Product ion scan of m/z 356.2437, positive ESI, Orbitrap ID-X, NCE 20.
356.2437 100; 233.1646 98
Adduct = [M+H]+
Neutral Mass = 355.2372
Candidate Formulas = C12H33N7O3S (-0.4 ppm), C20H37NS2 (-0.9 ppm), C15H29F4N5 (+1.4 ppm), C20H29N5O (-2.2 ppm), C13H34N5O4P (+4.5 ppm); 10 CHNOPSFCl formulas within 5 ppm
Formula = C20H29N5O
Name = N-{1-[(4-methoxy-3,5-dimethylpyridin-2-yl)methyl]piperidin-3-yl}-N,5-dimethylpyrimidin-2-amine
Smiles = COc1c(C)cnc(CN2CCCC(N(C)c3ncc(C)cn3)C2)c1C
